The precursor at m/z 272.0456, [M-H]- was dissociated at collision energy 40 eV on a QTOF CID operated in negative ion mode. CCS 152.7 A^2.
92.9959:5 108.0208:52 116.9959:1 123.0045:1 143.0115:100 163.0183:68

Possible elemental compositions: C11H7F4N3O (+1.3 ppm), C9H4FN9O (+2.2 ppm), C9H12FN5S2 (+3.9 ppm), C7H14F2N3O2PS (+6.0 ppm); 34 CHNOPSFCl formulas within 10 ppm
Write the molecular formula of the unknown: C11H7F4N3O
Fragment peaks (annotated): 163.0183 C7H3F4-, 143.0115 C7H2F3-, 108.0208 C4H2N3O-
Annotated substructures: amide, benzene ring, pyrazole, trifluoromethyl, aryl fluoride
Report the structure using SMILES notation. O=C(Nc1cn[nH]c1)c1cccc(C(F)(F)F)c1F
